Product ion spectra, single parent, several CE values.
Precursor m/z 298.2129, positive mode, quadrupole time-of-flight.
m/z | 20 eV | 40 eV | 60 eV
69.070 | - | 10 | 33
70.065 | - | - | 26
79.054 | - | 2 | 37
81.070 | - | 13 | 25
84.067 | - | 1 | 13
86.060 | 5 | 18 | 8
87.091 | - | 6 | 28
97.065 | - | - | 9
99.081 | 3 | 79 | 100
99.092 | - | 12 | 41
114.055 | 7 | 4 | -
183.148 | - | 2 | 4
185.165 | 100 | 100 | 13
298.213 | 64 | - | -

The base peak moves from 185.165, C10H21N2O+, at the lowest energy to 99.081, C6H11O+, at the highest.
{"adduct": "[M+H]+", "fragments": "185.165 C10H21N2O+; 99.092 C5H11N2+; 99.081 C6H11O+; 87.091 C4H11N2+; 86.060 C4H8NO+; 84.067 C4H8N2+; 81.070 C6H9+; 79.054 C6H7+", "formula": "C15H27N3O3", "smiles": "CC(=O)NC(C)C(=O)N1CCN(CC2CCOCC2)CC1"}
